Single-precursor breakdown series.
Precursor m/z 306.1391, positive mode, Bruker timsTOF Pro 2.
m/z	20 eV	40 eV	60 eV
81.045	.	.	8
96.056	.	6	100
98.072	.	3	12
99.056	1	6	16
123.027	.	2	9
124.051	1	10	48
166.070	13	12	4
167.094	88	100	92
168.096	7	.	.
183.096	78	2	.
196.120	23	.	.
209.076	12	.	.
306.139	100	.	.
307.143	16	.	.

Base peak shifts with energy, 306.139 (C14H20N5OS+) first, then 96.056 (C4H6N3+) at the top of the ramp.
Adduct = [M+H]+
Fragments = 209.076 C10H13N2OS+; 196.120 C8H14N5O+; 183.096 C9H15N2S+; 167.094 C7H11N4O+; 166.070 C9H12NS+; 124.051 C5H6N3O+; 99.056 C4H7N2O+; 98.072 C4H8N3+
Formula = C14H19N5OS
Smiles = Cn1cc(NC(=O)NCCN2CCc3sccc3C2)cn1
Name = 3-(1-methyl-1H-pyrazol-4-yl)-1-(2-{4H,5H,6H,7H-thieno[3,2-c]pyridin-5-yl}ethyl)urea
